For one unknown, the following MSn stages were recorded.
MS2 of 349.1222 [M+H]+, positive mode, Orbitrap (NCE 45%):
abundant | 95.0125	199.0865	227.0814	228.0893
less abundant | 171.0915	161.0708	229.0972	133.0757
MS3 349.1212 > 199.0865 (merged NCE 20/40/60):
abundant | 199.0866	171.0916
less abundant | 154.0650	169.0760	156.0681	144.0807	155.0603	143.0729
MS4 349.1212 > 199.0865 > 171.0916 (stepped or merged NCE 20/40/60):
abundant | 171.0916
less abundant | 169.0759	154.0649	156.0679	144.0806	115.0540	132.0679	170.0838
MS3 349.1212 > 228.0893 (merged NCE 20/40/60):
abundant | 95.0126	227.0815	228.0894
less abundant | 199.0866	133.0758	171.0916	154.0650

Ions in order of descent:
C17H21N2O4S+ -(C5H10O3S)-> C12H11N2O+ -(CO)-> C11H11N2+
C17H21N2O4S+ -(C4H9O2S)-> C13H12N2O2+
1. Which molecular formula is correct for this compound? C17H20N2O4S
2. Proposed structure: CC(C)CS(=O)(=O)Nc1ccc2c(c1)N(C(=O)c1ccco1)CC2
